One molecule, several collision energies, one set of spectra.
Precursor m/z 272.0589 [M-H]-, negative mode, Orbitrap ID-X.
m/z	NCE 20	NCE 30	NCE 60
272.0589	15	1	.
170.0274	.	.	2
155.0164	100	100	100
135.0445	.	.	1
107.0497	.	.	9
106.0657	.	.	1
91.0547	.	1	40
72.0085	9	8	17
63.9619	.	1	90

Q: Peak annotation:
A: 91.0547 C7H7-, 72.0085 C2H2NO2-, 63.9619 O2S-
Q: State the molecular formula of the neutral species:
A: C11H15NO5S
Q: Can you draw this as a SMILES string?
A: Cc1ccc(S(=O)(=O)NC(C(=O)O)C(C)O)cc1
